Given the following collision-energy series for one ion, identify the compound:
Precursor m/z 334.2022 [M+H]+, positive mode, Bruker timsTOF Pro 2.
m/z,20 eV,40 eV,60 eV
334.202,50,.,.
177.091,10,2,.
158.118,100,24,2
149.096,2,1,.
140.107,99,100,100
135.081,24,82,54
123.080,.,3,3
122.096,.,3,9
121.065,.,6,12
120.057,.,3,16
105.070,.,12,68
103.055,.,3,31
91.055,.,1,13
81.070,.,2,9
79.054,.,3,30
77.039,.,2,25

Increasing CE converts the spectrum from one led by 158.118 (C8H16NO2+) to one led by 140.107 (C8H14NO+).
{"formula": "C19H27NO4", "smiles": "c1cc(OC)cc(C(C)CC(=O)N2CCCCC2CCC(=O)O)c1"}
